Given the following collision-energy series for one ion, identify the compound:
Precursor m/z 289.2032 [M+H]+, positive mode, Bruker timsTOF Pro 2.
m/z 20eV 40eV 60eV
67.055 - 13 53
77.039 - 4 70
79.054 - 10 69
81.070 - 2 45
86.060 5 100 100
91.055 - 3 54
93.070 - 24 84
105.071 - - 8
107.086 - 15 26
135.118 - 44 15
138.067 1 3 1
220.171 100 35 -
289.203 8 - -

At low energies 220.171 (C14H22NO+) dominates the spectrum; 86.060 (C4H8NO+) does so at high energies.
Candidate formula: C16H24N4O
State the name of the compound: 4-(1H-1,2,4-triazol-1-yl)-N-{tricyclo[5.2.1.0,2,6]decan-8-yl}butanamide
Identify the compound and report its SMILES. O=C(CCCn1cncn1)NC1CC2CC1C1CCCC21
